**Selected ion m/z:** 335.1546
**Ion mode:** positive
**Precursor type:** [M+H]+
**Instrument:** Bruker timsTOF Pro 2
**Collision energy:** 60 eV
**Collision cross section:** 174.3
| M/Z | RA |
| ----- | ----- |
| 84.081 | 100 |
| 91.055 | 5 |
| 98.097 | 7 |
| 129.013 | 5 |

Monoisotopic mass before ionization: 334.1463
Molecular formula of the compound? C16H22N4O2S
Structure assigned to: 1-methyl-N-phenyl-N-[2-(pyrrolidin-1-yl)ethyl]-1H-pyrazole-4-sulfonamide
Canonical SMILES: Cn1cc(S(=O)(=O)N(CCN2CCCC2)c2ccccc2)cn1
